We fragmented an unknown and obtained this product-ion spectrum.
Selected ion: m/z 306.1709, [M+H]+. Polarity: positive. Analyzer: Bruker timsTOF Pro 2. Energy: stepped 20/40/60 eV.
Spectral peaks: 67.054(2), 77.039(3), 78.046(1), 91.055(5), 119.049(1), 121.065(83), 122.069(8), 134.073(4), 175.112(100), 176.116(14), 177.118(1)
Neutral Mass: 305.1627
Formula: C17H23NO4
Groups: ester; amide; methoxy; benzene ring
Smiles: COC(=O)C(C)NC(=O)C1(c2ccc(OC)cc2)CCCC1
